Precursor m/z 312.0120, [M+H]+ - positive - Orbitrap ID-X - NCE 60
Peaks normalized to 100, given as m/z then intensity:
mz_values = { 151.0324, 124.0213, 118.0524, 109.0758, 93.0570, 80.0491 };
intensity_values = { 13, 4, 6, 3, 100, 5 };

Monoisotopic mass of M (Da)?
311.0051
Which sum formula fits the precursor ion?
C13H12Cl2N3S+
Write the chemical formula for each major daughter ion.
151.0324 C7H7N2S+; 93.0570 C6H7N+; 80.0491 C5H6N+
Annotation, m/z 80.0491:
C5H6N+
Neutral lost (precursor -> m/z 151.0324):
C6H5Cl2N
Molecular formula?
C13H11Cl2N3S
How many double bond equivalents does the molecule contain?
9
Structural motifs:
aniline nitrogen, benzene ring, pyridine, aryl chloride
Deduced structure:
S=C(NCc1ccncc1)Nc1ccc(Cl)cc1Cl
